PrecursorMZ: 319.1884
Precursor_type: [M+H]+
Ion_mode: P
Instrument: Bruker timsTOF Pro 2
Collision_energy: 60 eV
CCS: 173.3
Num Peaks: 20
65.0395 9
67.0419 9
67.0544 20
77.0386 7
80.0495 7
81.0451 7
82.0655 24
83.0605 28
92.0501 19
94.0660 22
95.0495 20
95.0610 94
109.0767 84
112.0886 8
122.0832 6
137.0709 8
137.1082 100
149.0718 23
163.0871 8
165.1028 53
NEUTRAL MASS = 318.1804
PRECURSOR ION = C15H23N6O2+
FRAGMENTS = 165.1028 C9H13N2O+; 137.1082 C8H13N2+; 109.0767 C6H9N2+; 95.0610 C5H7N2+; 83.0605 C4H7N2+
FORMULA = C15H22N6O2
RDBE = 8
GROUPS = urea; pyrazole
SMILES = CCc1n[nH]c(=O)c(CNC(=O)NCc2ccnn2C)c1CC
